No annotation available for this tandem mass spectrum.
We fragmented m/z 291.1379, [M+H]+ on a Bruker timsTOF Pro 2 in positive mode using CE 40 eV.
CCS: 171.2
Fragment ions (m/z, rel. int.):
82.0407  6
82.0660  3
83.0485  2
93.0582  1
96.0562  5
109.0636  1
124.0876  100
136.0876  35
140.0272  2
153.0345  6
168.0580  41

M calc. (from [M+H]+): 291.1379 - 1.0073 = 290.1306 Da
Elemental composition C15H19ClN4 (+2.8 ppm, RDBE 8), picked from 28 formulas within 10 ppm.
Explained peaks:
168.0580 C9H11ClN+, loss of C6H9N3
153.0345 C8H8ClN+, loss of C7H12N3
136.0876 C7H10N3+, loss of C8H10ClN
124.0876 C6H10N3+, loss of C9H10ClN
96.0562 C4H6N3+, loss of C11H14ClN
82.0407 C3H4N3+, loss of C12H16ClN
Suggested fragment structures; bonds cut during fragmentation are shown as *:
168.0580 *CNc1ccc(CC)c(Cl)c1
153.0345 *Nc1ccc(CC)c(Cl)c1
136.0876 *Cc1nnc2n1CCCC2
124.0876 *c1nnc2n1CCCC2
Final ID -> CCc1ccc(NCc2nnc3n2CCCC3)cc1Cl | C15H19ClN4
